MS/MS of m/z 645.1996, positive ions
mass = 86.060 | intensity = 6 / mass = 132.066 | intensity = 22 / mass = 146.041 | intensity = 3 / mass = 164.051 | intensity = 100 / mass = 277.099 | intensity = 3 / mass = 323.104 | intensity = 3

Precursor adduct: [2M+H]+. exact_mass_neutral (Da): 322.0965. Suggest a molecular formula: C15H15FN2O5. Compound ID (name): 4-(7-fluoro-2-oxo-1,2,3,4-tetrahydroquinoline-4-carbonyl)morpholine-2-carboxylic acid. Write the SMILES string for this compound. O=C1CC(C(=O)N2CCOC(C(=O)O)C2)c2ccc(F)cc2N1. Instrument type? Bruker timsTOF Pro 2. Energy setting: 60 eV. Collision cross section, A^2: 227.7.
